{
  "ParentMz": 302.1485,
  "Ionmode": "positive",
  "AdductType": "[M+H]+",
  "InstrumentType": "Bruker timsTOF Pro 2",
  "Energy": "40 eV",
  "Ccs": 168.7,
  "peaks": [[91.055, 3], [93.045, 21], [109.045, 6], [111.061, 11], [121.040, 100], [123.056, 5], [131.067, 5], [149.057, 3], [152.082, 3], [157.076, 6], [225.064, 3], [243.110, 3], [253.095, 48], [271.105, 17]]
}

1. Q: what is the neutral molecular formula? C14H18F3N3O
2. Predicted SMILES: c1(NC2CCCC(C(F)(F)F)C2)ncccc1C(=O)NC
